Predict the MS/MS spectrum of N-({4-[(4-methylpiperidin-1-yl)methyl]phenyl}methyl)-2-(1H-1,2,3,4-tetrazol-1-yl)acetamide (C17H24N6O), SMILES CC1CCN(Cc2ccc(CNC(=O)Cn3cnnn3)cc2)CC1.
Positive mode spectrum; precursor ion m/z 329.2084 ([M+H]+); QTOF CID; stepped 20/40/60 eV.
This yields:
> 30 %: 91.055 [C7H7+], 128.050 [C9H6N+], 145.077 [C9H9N2+], 202.098, 301.203, 329.208 [C17H25N6O+]
5–30 %: 98.097 [C6H12N+], 117.058 [C8H7N+], 118.066 [C8H8N+], 120.081 [C8H10N+], 130.066 [C9H8N+], 146.075 [C10H10O+], 174.104, 185.072, 202.160 [C14H20N+]
≤ 5 %: 77.039 [C6H5+], 100.113 [C6H14N+], 101.039 [C8H5+], 132.082 [C9H10N+]
